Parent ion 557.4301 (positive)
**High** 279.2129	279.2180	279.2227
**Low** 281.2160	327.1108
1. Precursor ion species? [2M+H]+
2. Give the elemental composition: C15H26N4O
3. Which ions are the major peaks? 279.2180 C15H27N4O+
4. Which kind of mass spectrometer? Bruker timsTOF Pro 2
5. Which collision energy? 20 eV
6. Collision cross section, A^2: 250.5
